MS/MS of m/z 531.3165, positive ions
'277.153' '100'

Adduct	[2M+Na]+
Formula	C13H22N2O3
Fragments	277.153 C13H22N2NaO3+
Instrument	Bruker timsTOF Pro 2
Collision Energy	60 eV
Ccs	233.0
